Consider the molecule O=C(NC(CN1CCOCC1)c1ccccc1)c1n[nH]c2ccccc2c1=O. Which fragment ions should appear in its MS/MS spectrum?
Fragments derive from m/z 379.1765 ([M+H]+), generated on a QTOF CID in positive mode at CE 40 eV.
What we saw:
over 30%: 172.0510 [C9H6N3O+]; 190.1232 [C12H16NO+]
5 to 30%: 105.0706 [C8H9+]; 120.0813 [C8H10N+]; 121.0678; 145.0403 [C8H5N2O+]; 173.0379; 292.1091 [C17H14N3O2+]
up to 5%: 91.0552 [C7H7+]; 103.0548 [C8H7+]; 144.0817 [C10H10N+]; 146.0968 [C10H12N+]; 274.0999 [C17H12N3O+]
CCS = 193.8
